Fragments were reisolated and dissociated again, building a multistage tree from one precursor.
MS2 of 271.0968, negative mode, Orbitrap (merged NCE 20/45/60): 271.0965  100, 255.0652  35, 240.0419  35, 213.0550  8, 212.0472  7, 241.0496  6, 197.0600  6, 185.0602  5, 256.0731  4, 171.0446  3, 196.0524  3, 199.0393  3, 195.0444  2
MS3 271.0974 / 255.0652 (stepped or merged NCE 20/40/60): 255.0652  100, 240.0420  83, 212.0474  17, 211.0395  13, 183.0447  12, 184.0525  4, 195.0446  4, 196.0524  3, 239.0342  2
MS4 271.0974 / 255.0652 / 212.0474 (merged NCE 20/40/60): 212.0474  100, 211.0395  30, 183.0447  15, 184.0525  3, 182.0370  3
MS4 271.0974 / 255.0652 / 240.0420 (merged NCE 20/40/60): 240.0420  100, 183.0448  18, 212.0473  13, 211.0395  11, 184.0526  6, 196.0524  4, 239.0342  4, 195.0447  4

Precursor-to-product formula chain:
C16H15O4-, minus CH4 gives C15H11O4-, minus C2H3O gives C13H8O3-
C16H15O4-, minus CH4 gives C15H11O4-, minus CH3 gives C14H8O4-
Question: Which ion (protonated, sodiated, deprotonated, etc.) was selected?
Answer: [M-H]-
Question: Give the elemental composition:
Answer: C16H16O4
Question: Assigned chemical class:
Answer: Phenylpropanoids and polyketides / Stilbenes
Question: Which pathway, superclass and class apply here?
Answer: Shikimates and Phenylpropanoids > Stilbenoids > Monomeric stilbenes
Question: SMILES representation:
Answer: COc1cc(C=Cc2ccc(O)c(O)c2)cc(OC)c1
Question: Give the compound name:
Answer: 3'-Hydroxypterostilbene
